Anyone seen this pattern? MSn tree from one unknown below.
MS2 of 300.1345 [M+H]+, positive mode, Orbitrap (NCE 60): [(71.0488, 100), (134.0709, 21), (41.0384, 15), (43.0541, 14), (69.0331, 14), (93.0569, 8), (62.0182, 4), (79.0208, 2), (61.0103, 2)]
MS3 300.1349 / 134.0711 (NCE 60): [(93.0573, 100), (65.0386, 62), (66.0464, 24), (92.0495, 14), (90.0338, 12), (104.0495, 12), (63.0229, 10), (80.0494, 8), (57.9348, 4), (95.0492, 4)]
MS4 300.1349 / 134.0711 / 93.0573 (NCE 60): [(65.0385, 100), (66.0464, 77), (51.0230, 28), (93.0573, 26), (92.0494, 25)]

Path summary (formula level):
C16H18N3O3+, minus C9H10O3 gives C7H8N3+, minus CHN2 gives C6H7N+
MolecularFormula: C16H17N3O3. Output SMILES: O=C(Nc1cccc(-c2noc(C3CCCO3)n2)c1)C1CC1.
